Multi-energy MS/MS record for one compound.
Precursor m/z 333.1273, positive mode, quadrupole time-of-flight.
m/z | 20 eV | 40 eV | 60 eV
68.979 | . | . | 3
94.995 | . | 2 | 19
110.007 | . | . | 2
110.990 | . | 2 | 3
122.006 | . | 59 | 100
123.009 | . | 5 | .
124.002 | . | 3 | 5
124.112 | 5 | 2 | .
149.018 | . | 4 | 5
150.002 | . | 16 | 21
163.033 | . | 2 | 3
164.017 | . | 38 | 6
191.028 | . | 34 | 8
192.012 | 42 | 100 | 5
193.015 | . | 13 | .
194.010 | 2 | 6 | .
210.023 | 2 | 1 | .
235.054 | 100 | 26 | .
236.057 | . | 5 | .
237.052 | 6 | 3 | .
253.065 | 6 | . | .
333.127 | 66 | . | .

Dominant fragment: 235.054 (C11H11N2O2S+) at low energy, 122.006 (C6H4NS+) at high energy.
1. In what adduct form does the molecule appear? [M+H]+
2. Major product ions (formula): 235.054 C11H11N2O2S+, 192.012 C9H6NO2S+, 191.028 C9H7N2OS+, 164.017 C8H6NOS+, 150.002 C7H4NOS+, 122.006 C6H4NS+
3. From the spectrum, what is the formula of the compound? C17H20N2O3S
4. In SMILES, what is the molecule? Cc1oc(-c2cccs2)nc1C(=O)N1CCOC2CCCCC21
5. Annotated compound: 4-[5-methyl-2-(thiophen-2-yl)-1,3-oxazole-4-carbonyl]-octahydro-2H-1,4-benzoxazine
